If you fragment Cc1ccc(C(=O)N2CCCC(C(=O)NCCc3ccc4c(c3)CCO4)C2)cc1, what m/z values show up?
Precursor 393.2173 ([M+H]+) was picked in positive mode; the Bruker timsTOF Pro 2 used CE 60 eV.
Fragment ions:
91.0547 80
119.0497 100
147.0815 10
CCS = 194.2
